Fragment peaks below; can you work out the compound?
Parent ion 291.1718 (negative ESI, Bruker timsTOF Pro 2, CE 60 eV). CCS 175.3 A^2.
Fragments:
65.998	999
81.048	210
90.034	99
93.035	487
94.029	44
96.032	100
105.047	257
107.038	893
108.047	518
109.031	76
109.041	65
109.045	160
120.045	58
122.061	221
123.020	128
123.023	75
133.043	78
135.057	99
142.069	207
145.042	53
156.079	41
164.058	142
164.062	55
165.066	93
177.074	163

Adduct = [M-H]-
Neutral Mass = 292.1787
Fragments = 108.047 C6H6NO-; 107.038 C6H5NO-; 105.047 C6H5N2-; 93.035 C6H5O-; 65.998 C3NO-
Formula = C16H24N2O3
Groups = amide, alcohol
Smiles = Cc1noc(C2CC2)c1C(=O)NCC(O)C1CCCCC1
